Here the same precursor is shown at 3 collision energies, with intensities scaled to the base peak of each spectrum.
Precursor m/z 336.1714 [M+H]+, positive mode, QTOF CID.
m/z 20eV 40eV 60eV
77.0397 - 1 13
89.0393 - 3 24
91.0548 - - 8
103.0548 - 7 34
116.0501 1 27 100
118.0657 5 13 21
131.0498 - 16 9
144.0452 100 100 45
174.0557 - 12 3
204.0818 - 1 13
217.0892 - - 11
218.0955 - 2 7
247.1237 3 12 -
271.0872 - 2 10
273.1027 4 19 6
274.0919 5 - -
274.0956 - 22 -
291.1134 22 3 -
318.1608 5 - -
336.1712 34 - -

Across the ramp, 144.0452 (C9H6NO+) is the base peak at the low end and 116.0501 (C8H6N+) at the high end.
Q: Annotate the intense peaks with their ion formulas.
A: 291.1134 C18H15N2O2+, 273.1027 C18H13N2O+, 247.1237 C17H15N2+, 174.0557 C10H8NO2+, 144.0452 C9H6NO+, 131.0498 C9H7O+, 118.0657 C8H8N+, 116.0501 C8H6N+
Q: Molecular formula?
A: C20H21N3O2
Q: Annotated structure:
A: CN(C)C(=O)c1cccc(CCNC(=O)c2cc3ccccn3c2)c1
